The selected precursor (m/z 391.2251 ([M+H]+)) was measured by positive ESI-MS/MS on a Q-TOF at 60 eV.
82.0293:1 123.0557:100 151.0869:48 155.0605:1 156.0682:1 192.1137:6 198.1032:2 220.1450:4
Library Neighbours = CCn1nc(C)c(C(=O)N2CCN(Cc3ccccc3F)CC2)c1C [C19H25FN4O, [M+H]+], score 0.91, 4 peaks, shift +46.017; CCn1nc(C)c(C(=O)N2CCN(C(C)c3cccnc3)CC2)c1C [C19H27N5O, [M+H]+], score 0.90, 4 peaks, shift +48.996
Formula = C22H26N6O
Fragments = 220.1450 C12H18N3O+, 192.1137 C10H14N3O+, 151.0869 C8H11N2O+, 123.0557 C6H7N2O+
Smiles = c1(C)c(C(=O)N2CCN(c3ccnc(-c4ccccc4)n3)CC2)c(C)nn1CC
